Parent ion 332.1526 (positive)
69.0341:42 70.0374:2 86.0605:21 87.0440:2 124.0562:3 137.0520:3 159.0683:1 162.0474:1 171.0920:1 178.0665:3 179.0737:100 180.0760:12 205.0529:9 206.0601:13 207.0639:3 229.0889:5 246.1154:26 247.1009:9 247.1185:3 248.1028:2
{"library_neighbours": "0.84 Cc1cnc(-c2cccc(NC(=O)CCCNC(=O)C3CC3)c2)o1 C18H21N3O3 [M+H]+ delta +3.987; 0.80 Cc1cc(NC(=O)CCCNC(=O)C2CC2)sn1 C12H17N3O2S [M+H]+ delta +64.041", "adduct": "[M+H]+", "neutral_mass": "331.1445", "formula": "C16H18FN5O2", "fragments": "247.1009 C12H12FN4O+, 246.1154 C12H13FN5+, 229.0889 C12H10FN4+, 205.0529 C9H6FN4O+, 179.0737 C8H8FN4+, 86.0605 C4H8NO+, 69.0341 C4H5O+", "smiles": "O=C(CCCNC(=O)C1CC1)Nc1nc(-c2ccccc2F)n[nH]1", "instrument": "Bruker timsTOF Pro 2", "collision_energy": "40 eV", "ccs": "176.3"}
